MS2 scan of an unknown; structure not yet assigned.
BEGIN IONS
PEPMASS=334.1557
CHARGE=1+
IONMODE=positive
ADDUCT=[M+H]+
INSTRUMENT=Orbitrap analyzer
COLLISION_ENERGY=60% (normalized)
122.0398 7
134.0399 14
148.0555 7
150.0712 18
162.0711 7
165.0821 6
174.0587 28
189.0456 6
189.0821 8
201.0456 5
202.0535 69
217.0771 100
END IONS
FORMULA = C17H20FN3O3
SMILES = CCc1c(C(=O)NCC(C)CC(=O)O)cnn1-c1ccc(F)cc1
